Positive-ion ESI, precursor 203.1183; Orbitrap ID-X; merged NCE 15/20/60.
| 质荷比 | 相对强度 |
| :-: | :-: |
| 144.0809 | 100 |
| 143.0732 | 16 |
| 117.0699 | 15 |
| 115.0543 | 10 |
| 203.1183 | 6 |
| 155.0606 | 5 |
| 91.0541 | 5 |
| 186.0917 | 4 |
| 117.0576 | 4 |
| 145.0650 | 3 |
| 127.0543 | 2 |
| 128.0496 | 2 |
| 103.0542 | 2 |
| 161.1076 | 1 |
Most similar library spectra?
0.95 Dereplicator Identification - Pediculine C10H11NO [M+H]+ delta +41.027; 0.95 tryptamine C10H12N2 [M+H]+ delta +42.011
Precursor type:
[M+H]+
Elemental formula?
C12H14N2O
Looking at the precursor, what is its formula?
C12H15N2O+
Main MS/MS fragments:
186.0917 C12H12NO+; 144.0809 C10H10N+; 143.0732 C10H9N+; 117.0576 C8H7N+; 115.0543 C9H7+
Structural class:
Organoheterocyclic compounds > Indoles and derivatives > Indoles
Metabolite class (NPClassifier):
Alkaloids / Tryptophan alkaloids
Compound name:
N-Acetyltryptamine
In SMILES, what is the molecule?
CC(=O)NCCc1c[nH]c2ccccc12
